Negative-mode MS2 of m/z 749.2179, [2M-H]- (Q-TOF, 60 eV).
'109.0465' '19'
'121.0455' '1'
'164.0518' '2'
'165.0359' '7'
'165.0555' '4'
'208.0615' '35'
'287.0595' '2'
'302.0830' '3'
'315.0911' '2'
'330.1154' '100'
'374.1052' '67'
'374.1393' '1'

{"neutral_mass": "375.1118", "formula": "C19H18FNO6", "fragments": "302.0830 C16H13FNO4-, 208.0615 C10H10NO4-, 165.0555 C9H9O3-, 165.0359 C9H6FO2-, 109.0465 C7H6F-", "smiles": "COc1cc(C(=O)NC(Cc2ccc(F)cc2)C(=O)O)cc2c1OCCO2"}
